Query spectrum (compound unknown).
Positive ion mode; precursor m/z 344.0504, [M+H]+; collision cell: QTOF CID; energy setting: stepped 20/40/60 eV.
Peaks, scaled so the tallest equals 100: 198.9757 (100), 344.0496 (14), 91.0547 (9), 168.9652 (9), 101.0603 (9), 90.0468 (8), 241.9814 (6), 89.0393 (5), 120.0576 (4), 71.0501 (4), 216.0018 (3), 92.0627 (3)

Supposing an [M+H]+ ion, M works out to 344.0504 - 1.0073 = 343.0431 Da.
Elemental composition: C14H18BrNO4, +3.5 ppm, RDBE 6.
Candidate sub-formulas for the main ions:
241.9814 C9H9BrNO2+, loss of C5H10O2
198.9757 C8H8BrO+, loss of C6H11NO3
168.9652 C7H6Br+, loss of C7H13NO4
101.0603 C5H9O2+, loss of C9H10BrNO2
91.0547 C7H7+, loss of C7H12BrNO4; benzyl/tropylium
90.0468 C7H6+, loss of C7H13BrNO4
89.0393 C7H5+, loss of C7H14BrNO4
Matched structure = N-[(3-bromo-5-methoxyphenyl)methyl]-3-methoxyoxolane-3-carboxamide, C14H18BrNO4, COc1cc(Br)cc(CNC(=O)C2(OC)CCOC2)c1
